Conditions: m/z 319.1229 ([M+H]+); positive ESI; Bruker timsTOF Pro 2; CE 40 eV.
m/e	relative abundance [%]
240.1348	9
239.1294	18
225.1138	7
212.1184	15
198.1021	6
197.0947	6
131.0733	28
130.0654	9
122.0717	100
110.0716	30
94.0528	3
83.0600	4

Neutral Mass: 318.1150
Formula: C15H18N4O2S
Smiles: Cc1cc(N2CCN(S(C)(=O)=O)c3ccccc3C2)ncn1
Name: 1-methanesulfonyl-4-(6-methylpyrimidin-4-yl)-2,3,4,5-tetrahydro-1H-1,4-benzodiazepine
